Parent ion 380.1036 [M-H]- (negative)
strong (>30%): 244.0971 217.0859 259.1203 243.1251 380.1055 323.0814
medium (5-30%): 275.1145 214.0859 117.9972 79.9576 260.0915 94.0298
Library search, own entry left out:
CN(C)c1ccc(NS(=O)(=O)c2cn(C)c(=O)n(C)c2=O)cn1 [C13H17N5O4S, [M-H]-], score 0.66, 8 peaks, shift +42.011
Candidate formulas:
C15H19N5O5S (+0.5 ppm), C12H18ClF2N7O3 (-5.0 ppm), C13H16FN9O2S (-6.0 ppm); 134 CHNOPSFCl formulas within 10 ppm
Determine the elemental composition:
C15H19N5O5S
Which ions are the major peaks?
323.0814 C13H15N4O4S-; 79.9576 O3S-
Which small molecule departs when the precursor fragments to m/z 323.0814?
C2H3NO
Elucidated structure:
Cn1cc(S(=O)(=O)Nc2cccnc2N2CCOCC2)c(=O)n(C)c1=O
Instrument:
Bruker timsTOF Pro 2
Collision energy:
40 eV
Collision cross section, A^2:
183.8
